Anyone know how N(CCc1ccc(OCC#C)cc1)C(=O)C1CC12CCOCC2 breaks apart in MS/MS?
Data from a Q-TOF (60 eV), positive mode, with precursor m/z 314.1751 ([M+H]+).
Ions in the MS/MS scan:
strong (>30%): 77.0384 [C6H5+] 84.0444 [C4H6NO+] 91.0543 [C7H7+] 99.0680 [C5H9NO+] 110.0603 [C6H8NO+] 112.0761 [C6H10NO+] 115.0545 [C9H7+]
medium (5-30%): 93.0698 [C7H9+] 103.0548 [C8H7+] 116.0622 [C9H8+] 121.0648 [C8H9O+] 128.0621 [C10H8+]
CCS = 172.5
